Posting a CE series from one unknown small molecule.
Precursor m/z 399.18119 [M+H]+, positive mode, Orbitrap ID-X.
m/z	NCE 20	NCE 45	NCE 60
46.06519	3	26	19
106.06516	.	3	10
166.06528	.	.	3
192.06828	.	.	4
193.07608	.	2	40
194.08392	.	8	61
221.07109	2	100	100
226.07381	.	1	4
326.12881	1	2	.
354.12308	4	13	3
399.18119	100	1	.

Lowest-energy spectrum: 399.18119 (C24H23N4O2+) on top. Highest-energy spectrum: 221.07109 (C14H9N2O+) on top.
1. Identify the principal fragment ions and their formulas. 354.12308 C22H16N3O2+; 221.07109 C14H9N2O+; 194.08392 C13H10N2+; 193.07608 C13H9N2+; 106.06516 C7H8N+; 46.06519 C2H8N+
2. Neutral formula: C24H22N4O2
3. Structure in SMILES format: CN(C)C(=O)Cc1ccc(NC(=O)c2ccc(-n3cnc4ccccc43)cc2)cc1
